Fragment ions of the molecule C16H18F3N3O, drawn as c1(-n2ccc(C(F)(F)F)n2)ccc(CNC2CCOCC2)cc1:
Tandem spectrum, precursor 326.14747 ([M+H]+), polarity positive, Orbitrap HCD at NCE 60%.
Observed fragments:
strong (>30%): 225.06386 [C11H8F3N2+]
medium (5-30%): 128.06207 177.05136 182.03397 178.04657 [C10H6F2N+] 130.06516 [C9H8N+] 205.05762 [C11H7F2N2+] 155.06049 [C10H7N2+] 103.05415 [C8H7+]
weak (<5%): 109.04480 90.04635 147.06055
